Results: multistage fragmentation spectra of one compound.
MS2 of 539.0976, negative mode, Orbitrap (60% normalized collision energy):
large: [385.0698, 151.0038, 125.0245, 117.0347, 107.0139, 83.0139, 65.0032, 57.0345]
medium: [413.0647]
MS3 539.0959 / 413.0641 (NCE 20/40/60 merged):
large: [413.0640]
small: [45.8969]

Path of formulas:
C30H19O10-, minus C6H6O3 gives C24H13O7-
{"adduct": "[M-H]-", "formula": "C30H20O10", "class": "Flavonoids / Biflavonoids and polyflavonoids", "smiles": "O=C1c2c(O)cc(O)cc2OC(c2ccc(O)cc2)C1c1c(O)cc(O)c2c(=O)cc(-c3ccc(O)cc3)oc12", "name": "Volkensiflavone"}
